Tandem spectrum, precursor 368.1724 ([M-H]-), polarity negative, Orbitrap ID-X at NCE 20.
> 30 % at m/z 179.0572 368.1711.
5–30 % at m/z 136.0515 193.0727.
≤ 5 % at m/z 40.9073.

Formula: C19H23N5O3
Fragments: 193.0727 C8H9N4O2-, 179.0572 C7H7N4O2-
Rdbe: 11
Groups: amide, benzene ring, imidazole, pyrimidine
Smiles: CCC(C)c1ccc(NC(=O)Cn2cnc3c2c(=O)n(C)c(=O)n3C)cc1
